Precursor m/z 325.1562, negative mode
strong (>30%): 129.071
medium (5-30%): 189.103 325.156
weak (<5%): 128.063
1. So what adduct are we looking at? [M-H]-
2. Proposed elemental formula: C19H22N2O3
3. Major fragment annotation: 189.103 C11H13N2O-; 129.071 C10H9-
4. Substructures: phenol; methoxy; urea; benzene ring
5. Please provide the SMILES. COc1cc(CNC(=O)NC2(C)Cc3ccccc3C2)ccc1O
6. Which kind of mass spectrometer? Bruker timsTOF Pro 2
7. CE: stepped 20/40/60 eV
8. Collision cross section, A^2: 180.6
